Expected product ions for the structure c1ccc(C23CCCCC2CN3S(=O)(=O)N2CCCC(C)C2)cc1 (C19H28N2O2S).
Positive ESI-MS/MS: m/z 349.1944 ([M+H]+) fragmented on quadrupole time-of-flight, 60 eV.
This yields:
       Product m/z relative abundance
=====================================
           69.0708                 79
           70.0659                 78
           77.0395                 82
           79.0548                 52
           81.0707                 52
           84.0816                421
           91.0546                999
           93.9963                 37
           96.0810                 41
           98.0970                852
          105.0700                 42
          115.0549                122
          117.0704                186
          127.0551                116
          128.0626                382
          129.0701                532
          143.0862                 42
CCS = 172.4
